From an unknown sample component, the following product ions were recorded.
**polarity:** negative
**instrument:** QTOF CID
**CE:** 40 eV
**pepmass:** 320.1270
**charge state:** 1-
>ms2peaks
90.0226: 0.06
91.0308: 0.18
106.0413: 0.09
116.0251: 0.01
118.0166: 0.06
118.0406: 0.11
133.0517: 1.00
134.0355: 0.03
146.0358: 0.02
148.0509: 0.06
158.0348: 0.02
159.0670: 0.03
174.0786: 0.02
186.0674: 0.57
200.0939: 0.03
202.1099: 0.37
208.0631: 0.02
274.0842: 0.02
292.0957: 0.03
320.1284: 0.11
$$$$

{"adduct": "[M-H]-", "neutral_mass": "321.1338", "precursor_ion": "C16H14N7O-", "formula": "C16H15N7O", "groups": "amide, aniline nitrogen, nitrile, pyrrolidine, imidazole", "smiles": "N#Cc1c[nH]c(C(=O)N2CCC(Nc3ccc4nccn4n3)C2)c1", "name": "5-[3-({imidazo[1,2-b]pyridazin-6-yl}amino)pyrrolidine-1-carbonyl]-1H-pyrrole-3-carbonitrile"}
